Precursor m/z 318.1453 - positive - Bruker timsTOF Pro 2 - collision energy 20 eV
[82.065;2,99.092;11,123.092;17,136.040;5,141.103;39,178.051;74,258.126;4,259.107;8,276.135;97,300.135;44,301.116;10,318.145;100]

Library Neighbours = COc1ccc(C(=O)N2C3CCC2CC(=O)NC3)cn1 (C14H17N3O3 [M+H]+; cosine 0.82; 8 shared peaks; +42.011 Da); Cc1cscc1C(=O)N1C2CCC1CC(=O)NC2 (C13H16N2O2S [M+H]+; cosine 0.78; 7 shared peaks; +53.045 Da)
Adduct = [M+H]+
Candidate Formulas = C16H19N3O4 (+1.5 ppm), C12H23F3NO3P (+4.0 ppm), C15H24ClNO4 (-4.3 ppm); 42 CHNOPSFCl formulas within 10 ppm
Formula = C16H19N3O4
Precursor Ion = C16H20N3O4+
Fragments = 300.135 C16H18N3O3+; 276.135 C14H18N3O3+; 178.051 C9H8NO3+
Neutral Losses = H2O (water) to 300.135, C2H2O (ketene) to 276.135
Groups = amide, lactam, phenol, benzene ring, pyrrolidine
Smiles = N1(C(=O)c2cc(NC(C)=O)ccc2O)C2CCC1CC(=O)NC2
Name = N-(4-hydroxy-3-{4-oxo-3,9-diazabicyclo[4.2.1]nonane-9-carbonyl}phenyl)acetamide
